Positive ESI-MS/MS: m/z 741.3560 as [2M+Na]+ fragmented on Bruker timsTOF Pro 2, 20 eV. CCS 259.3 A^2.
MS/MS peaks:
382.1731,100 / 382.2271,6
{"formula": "C19H25N3O4", "fragments": "382.1731 C19H25N3NaO4+"}
